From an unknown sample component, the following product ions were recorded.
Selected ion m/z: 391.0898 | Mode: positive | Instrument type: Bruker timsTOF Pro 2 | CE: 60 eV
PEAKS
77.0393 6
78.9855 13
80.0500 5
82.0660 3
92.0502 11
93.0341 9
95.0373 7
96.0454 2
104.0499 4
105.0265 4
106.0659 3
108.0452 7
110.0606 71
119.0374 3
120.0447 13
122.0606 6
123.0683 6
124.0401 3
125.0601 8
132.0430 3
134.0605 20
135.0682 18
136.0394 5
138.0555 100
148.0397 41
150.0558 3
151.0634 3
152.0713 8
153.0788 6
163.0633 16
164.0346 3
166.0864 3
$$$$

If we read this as [M+H]+, the neutral should be 391.0898 - 1.0073 = 390.0825 Da.
Mass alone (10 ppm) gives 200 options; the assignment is C14H16F2N4O5S, error +4.0 ppm, RDBE 8.
Main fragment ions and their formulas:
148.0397 C8H6NO2+, loss of C6H11F2N3O3S
138.0555 C7H8NO2+, loss of C7H9F2N3O3S
136.0394 C7H6NO2+, loss of C7H11F2N3O3S
134.0605 C8H8NO+, loss of C6H9F2N3O4S
125.0601 C7H9O2+, loss of C7H8F2N4O3S
122.0606 C7H8NO+, loss of C7H9F2N3O4S
120.0447 C7H6NO+, loss of C7H11F2N3O4S
110.0606 C6H8NO+, loss of C8H9F2N3O4S
78.9855 CH3O2S+, loss of C13H14F2N4O3
Which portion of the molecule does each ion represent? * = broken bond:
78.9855 *S(C)(=O)=O
So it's COc1ccc(NC(=O)Cn2nc(C(F)F)c(S(C)(=O)=O)n2)cc1OC, which fits C14H16F2N4O5S.
